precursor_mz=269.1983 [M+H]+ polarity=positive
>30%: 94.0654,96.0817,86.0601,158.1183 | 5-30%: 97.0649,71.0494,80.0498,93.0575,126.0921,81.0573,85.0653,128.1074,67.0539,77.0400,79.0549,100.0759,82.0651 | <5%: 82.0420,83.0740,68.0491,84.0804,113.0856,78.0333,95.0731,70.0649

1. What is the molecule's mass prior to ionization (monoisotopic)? 268.1899
2. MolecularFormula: C13H24N4O2
3. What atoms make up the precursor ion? C13H25N4O2+
4. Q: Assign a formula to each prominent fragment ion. 96.0817 C6H10N+, 94.0654 C6H8N+, 86.0601 C4H8NO+
5. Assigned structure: CCCn1ncnc1CN1CC(OC)CC1COC
6. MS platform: Bruker timsTOF Pro 2
7. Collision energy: 60 eV
